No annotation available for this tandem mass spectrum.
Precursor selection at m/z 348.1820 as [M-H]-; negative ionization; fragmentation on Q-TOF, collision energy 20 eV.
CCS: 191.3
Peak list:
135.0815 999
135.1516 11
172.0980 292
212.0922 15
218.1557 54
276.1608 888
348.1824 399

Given [M-H]-, one obtains M = 348.1820 + 1.0073 = 349.1893 Da.
30 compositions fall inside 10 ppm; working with C19H27NO5 (+1.0 ppm; RDBE 7).
Going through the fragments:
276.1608 C16H22NO3-, loss of C3H4O2
218.1557 C14H20NO-, loss of C5H6O4
172.0980 C8H14NO3-, loss of C11H12O2
135.0815 C9H11O-, loss of C10H15NO4
Correct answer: Cc1cc(C)c(OCC(=O)N(CCC(=O)O)C2CCOCC2)c(C)c1 with formula C19H27NO5
Isomeric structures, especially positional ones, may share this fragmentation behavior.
